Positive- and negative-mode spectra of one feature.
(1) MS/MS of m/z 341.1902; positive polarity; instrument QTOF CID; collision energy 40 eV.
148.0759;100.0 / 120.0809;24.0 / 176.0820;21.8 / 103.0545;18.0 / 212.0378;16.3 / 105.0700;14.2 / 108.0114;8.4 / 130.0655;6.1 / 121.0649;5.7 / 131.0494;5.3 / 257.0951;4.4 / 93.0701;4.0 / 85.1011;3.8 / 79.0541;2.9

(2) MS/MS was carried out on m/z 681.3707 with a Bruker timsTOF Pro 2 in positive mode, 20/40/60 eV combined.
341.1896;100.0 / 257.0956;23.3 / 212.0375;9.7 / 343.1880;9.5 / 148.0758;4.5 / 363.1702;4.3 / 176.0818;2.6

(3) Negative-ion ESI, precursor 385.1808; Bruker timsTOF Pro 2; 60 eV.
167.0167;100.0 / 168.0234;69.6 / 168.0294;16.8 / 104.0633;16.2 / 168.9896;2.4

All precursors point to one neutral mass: 340.1829 from 341.1902 as [M+H]+; 340.1817 from 681.3707 as [2M+H]+; 340.1826 from 385.1808 as [M+HCOO]-.
Predicted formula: C17H28N2O3S. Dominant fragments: from the [M+H]+ precursor, 212.0378 C9H10NO3S+, 148.0759 C9H10NO+, 120.0809 C8H10N+, 105.0700 C8H9+, 103.0545 C8H7+. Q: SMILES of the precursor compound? CC(C(=O)NC(C)C(C)(C)C)c1ccc(S(=O)(=O)N(C)C)cc1.
